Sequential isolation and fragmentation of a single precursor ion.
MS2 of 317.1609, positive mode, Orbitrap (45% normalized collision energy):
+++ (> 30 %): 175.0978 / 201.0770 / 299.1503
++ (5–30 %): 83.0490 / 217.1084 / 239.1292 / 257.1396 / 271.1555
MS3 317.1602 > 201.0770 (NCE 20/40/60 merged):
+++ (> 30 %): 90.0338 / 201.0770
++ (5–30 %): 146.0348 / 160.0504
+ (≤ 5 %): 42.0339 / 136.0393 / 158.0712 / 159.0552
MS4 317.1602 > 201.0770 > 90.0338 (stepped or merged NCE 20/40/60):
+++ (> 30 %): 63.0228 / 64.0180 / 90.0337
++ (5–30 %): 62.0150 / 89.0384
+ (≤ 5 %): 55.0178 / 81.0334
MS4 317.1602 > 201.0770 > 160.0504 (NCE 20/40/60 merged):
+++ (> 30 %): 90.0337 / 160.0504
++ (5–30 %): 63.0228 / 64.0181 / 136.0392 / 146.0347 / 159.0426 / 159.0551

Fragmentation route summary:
C16H21N4O3+ -(C6H12O2)-> C10H9N4O+ -(C4H5N3O)-> C6H4N+
C16H21N4O3+ -(C6H12O2)-> C10H9N4O+ -(C2H3N)-> C8H6N3O+
1. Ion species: [M+H]+
2. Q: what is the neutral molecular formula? C16H20N4O3
3. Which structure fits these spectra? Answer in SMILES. Cn1cnnc1-c1cccc(NC(=O)CC(C)(C)CC(=O)O)c1
